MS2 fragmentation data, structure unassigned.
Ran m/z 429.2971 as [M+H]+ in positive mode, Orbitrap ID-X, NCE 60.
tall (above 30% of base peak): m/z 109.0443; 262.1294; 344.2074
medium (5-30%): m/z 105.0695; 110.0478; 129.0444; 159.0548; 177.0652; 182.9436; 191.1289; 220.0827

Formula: C23H36N6O2
Smiles: CC1CN(C2CCCCC2)c2nc3c(c(=O)n(CCN4CCCCC4)c(=O)n3C)n2C1
